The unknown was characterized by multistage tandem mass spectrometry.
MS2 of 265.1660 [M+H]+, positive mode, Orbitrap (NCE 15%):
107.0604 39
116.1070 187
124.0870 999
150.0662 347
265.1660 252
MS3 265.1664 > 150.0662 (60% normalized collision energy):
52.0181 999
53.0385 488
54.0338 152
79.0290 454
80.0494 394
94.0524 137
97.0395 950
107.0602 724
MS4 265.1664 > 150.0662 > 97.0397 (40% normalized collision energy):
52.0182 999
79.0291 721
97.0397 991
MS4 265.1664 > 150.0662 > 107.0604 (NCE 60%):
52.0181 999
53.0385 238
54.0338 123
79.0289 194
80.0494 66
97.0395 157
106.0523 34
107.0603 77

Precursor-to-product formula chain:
C13H21N4O2+ -(C6H13NO)-> C7H8N3O+ -(C3H3N)-> C4H5N2O+
C13H21N4O2+ -(C6H13NO)-> C7H8N3O+ -(CHNO)-> C6H7N2+
formula	C13H20N4O2
smiles	O=C(NCCc1cnccn1)NC1CCC(O)CC1
